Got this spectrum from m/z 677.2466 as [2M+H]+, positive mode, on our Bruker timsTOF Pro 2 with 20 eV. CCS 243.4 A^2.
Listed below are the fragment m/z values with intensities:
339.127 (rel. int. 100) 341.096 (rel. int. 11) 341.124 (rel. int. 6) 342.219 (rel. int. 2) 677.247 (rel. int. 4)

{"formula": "C17H20ClFN2O2"}
